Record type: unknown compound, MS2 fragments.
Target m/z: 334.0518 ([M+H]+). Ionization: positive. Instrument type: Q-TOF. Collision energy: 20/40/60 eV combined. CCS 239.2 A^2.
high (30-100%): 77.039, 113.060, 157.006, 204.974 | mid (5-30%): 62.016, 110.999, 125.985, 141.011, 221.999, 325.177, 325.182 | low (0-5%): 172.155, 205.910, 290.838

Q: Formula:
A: C13H16ClNO5S
Q: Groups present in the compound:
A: carboxylic acid, methoxy, sulfonamide, benzene ring, aryl chloride
Q: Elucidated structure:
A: C=C(C)CC(NS(=O)(=O)c1ccc(OC)cc1Cl)C(=O)O
